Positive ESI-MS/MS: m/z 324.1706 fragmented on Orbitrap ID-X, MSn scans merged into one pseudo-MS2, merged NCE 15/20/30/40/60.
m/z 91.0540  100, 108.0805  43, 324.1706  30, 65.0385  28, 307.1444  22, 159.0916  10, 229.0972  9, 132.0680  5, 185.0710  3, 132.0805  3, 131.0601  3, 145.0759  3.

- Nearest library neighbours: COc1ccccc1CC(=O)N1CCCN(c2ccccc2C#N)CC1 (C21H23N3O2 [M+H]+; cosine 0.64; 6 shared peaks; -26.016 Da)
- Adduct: [M+H]+
- Formulas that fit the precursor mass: C19H21N3O2 (-0.2 ppm), C11H25N5O4S (+1.9 ppm), C16H22FN3O3 (-3.7 ppm); 14 CHNOPSFCl formulas within 5 ppm
- Give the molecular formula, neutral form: C19H21N3O2
- Interpreted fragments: 307.1444 C19H19N2O2+; 229.0972 C13H13N2O2+; 159.0916 C10H11N2+; 108.0805 C7H10N+; 91.0540 C7H7+
- Chemical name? 1-benzyl-3-(1-(2-methoxyethyl)-1H-indol-4-yl)urea
- Structure, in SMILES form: COCCn1ccc2c(NC(=O)NCc3ccccc3)cccc21
